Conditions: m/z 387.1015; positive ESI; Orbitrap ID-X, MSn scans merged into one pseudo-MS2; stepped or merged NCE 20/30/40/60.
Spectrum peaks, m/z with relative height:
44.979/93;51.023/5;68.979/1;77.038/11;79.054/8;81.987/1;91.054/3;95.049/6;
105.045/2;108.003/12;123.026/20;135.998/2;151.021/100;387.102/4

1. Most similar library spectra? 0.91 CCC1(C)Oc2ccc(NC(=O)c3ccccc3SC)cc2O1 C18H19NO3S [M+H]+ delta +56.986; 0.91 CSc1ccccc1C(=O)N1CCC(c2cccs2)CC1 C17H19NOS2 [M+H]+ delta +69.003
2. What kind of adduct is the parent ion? [M+H]+
3. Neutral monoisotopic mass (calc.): 386.0936
4. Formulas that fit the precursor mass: C19H18N2O5S (+1.5 ppm), C11H19F5N2O5S (+1.9 ppm), C17H20FO7P (+3.0 ppm), C9H16F6N6O2S (-4.5 ppm); 87 CHNOPSFCl formulas within 5 ppm
5. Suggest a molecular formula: C19H18N2O5S
6. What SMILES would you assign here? CSc1ccccc1C(=O)NCC1CN(c2ccc3c(c2)OCO3)C(=O)O1
